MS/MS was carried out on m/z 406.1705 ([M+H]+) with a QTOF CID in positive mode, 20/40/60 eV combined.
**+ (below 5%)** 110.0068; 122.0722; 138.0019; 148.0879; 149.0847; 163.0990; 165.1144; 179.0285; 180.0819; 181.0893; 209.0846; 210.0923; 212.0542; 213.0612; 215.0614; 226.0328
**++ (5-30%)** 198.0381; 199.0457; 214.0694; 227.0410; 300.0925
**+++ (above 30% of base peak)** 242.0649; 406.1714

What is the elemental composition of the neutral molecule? C22H23N5OS. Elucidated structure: Cc1ccc(Sc2ncccc2C(=O)N2CCN(c3ncccn3)CC2)cc1C.
